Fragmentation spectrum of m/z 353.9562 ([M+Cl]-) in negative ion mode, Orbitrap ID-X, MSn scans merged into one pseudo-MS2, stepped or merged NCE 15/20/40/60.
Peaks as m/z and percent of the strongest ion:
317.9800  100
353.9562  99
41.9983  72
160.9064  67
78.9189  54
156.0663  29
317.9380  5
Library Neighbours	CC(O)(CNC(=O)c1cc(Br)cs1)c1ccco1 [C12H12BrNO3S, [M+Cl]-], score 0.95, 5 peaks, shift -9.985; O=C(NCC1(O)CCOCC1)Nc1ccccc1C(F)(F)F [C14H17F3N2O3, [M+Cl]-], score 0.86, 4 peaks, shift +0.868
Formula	C11H14BrNO3S
Fragments	317.9800 C11H13BrNO3S-; 160.9064 C4H2BrS-; 156.0663 C7H10NO3-; 78.9189 Br-; 41.9983 CNO-
Neutral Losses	ClH (hydrogen chloride) to 317.9800
Diagnostic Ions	78.9189 = bromide, 41.9983 = cyanate
Smiles	O=C(NCC1(O)CCOCC1)c1cc(Br)cs1
